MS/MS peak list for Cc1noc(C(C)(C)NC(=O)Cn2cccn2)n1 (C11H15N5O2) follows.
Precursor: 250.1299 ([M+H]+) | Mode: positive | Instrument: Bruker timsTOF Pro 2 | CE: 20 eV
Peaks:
idx,mz,RelativeIntensity,ion
1,166.0982,100,C8H12N3O+
2,250.1304,24,C11H16N5O2+
3,126.0670,19,C5H8N3O+
4,81.0458,19,C4H5N2+
5,125.0718,13,C6H9N2O+
6,109.0405,7,C5H5N2O+
7,108.0563,2,C5H6N3+
